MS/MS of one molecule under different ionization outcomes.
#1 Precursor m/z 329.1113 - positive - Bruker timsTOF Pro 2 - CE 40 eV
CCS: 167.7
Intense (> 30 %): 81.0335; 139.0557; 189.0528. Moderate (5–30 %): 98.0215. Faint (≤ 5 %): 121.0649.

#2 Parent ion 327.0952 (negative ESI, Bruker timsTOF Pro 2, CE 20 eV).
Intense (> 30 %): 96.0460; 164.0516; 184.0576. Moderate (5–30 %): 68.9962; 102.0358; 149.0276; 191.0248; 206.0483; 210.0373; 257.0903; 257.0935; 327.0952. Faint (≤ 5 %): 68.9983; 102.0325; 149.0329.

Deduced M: 328.1040 from 329.1113 as [M+H]+; 328.1025 from 327.0952 as [M-H]-.
Which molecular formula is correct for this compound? C15H15F3N2O3
Fragment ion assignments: from the [M-H]- precursor, 210.0373 C10H6F2NO2-; 206.0483 C13H6N2O-; 184.0576 C9H8F2NO-; 164.0516 C9H7FNO-; 96.0460 C5H6NO-
2D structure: COc1ccc(C(NC(=O)NCc2ccco2)C(F)(F)F)cc1
